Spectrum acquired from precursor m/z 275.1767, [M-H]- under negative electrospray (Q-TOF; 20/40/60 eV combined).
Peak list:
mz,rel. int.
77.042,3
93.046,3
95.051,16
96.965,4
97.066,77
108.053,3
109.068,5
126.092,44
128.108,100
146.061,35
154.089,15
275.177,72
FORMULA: C16H24N2O2
SMILES: CC(NC(=O)NCC1CCCCC1O)c1ccccc1
NAME: 3-{[(1S,2R)-2-hydroxycyclohexyl]methyl}-1-[(1R)-1-phenylethyl]urea
